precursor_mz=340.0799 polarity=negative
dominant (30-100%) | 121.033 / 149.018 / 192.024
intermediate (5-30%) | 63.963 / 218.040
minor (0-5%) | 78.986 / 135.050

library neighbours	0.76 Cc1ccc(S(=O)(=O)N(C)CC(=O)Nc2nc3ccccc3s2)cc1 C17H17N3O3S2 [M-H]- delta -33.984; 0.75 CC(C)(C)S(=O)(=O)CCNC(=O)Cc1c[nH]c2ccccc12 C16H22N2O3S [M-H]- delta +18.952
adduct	[M-H]-
formula	C14H19N3O3S2
smiles	CC(C)(C)S(=O)(=O)CCNC(=O)c1cc(-c2cccs2)n[nH]1
instrument	Bruker timsTOF Pro 2
collision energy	40 eV
ccs	184.3
